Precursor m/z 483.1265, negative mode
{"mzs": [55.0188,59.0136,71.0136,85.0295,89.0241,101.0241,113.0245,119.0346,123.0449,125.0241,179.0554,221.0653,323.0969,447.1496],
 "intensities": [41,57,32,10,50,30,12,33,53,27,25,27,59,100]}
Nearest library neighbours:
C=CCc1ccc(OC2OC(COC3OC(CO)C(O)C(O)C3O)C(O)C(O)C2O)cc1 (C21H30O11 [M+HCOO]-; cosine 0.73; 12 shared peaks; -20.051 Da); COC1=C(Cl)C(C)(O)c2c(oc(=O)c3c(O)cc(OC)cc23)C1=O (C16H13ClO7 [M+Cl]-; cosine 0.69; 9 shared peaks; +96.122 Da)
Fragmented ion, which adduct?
[M+Cl]-
What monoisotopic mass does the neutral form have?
448.1581
Molecular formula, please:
C19H28O12
Label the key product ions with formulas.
447.1496 C19H27O12-; 323.0969 C12H19O10-; 123.0449 C7H7O2-; 119.0346 C4H7O4-; 89.0241 C3H5O3-; 71.0136 C3H3O2-; 59.0136 C2H3O2-; 55.0188 C3H3O-
Which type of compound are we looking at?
Organooxygen compounds
What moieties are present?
phenol; alcohol; glycoside; benzene ring
Proposed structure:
Cc1cc(O)cc(OC2OC(COC3OC(CO)C(O)C(O)C3O)C(O)C(O)C2O)c1
Annotated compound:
Orcinol gentiobioside
Which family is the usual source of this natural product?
Hypoxidaceae
Which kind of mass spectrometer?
Orbitrap ID-X, MSn scans merged into one pseudo-MS2
Collision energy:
NCE 20/30/40/60 merged
